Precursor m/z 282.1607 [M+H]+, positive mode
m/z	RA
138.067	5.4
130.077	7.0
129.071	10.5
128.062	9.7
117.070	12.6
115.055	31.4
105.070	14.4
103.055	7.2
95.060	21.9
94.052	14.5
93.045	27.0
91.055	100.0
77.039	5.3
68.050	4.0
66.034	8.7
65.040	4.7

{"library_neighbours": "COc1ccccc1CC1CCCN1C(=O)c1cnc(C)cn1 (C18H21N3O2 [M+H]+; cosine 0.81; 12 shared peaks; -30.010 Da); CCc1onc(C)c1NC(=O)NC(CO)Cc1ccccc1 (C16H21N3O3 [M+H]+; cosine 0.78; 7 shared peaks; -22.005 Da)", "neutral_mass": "281.1528", "formula": "C17H19N3O", "fragments": "129.071 C10H9+; 117.070 C9H9+; 115.055 C9H7+; 105.070 C8H9+; 95.060 C5H7N2+; 94.052 C5H6N2+; 93.045 C5H5N2+; 91.055 C7H7+", "smiles": "Cc1cnc(C(=O)NC(Cc2ccccc2)C2CC2)cn1", "instrument": "Bruker timsTOF Pro 2", "collision_energy": "60 eV", "ccs": "165.7"}
